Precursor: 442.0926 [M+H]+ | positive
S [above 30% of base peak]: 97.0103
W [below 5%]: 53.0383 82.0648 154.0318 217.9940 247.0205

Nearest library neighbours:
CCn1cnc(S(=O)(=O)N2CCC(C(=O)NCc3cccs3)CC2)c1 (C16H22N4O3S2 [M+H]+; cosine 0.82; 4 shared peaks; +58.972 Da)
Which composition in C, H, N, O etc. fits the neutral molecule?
C18H23N3O4S3
Can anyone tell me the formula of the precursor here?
C18H24N3O4S3+
Name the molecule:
1-{[4-(DIMETHYLCARBAMOYL)THIOPHEN-2-YL]SULFONYL}-N-[(THIOPHEN-2-YL)METHYL]PIPERIDINE-4-CARBOXAMIDE
SMILES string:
CN(C)C(=O)c1csc(S(=O)(=O)N2CCC(C(=O)NCc3cccs3)CC2)c1
Which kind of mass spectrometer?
Orbitrap ID-X
Collision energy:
60% (normalized)
